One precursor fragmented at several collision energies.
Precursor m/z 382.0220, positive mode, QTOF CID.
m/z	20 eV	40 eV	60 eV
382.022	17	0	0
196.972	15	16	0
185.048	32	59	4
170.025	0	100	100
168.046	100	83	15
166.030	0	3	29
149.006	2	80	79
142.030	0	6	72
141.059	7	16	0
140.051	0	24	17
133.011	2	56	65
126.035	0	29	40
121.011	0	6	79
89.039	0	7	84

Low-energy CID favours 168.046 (C8H7FNO2+), whereas high-energy CID favours 170.025 (C7H5FNO3+).
adduct: [M+H]+
fragments: 196.972 C8H5O2S2+; 170.025 C7H5FNO3+; 168.046 C8H7FNO2+; 166.030 C8H5FNO2+; 142.030 C6H5FNO2+; 140.051 C7H7FNO+; 133.011 C8H5S+; 126.035 C6H5FNO+
formula: C16H12FNO5S2
smiles: COc1cc(C(=O)O)c(F)cc1NS(=O)(=O)c1csc2ccccc12
name: 4-(1-benzothiophene-3-sulfonamido)-2-fluoro-5-methoxybenzoic acid
